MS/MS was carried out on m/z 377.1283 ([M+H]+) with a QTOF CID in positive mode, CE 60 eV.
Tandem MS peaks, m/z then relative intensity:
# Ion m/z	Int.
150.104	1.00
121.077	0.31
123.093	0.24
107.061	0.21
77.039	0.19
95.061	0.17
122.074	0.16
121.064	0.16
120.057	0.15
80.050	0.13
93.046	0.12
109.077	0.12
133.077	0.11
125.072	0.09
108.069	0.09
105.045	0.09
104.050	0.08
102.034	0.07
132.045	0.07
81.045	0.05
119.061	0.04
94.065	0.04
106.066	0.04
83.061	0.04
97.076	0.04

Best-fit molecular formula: C17H20N4O4S. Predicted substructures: sulfonamide, benzene ring, morpholine, pyrazole. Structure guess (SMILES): CCn1cc(C2CN(S(=O)(=O)Cc3noc4ccccc34)CCO2)cn1.
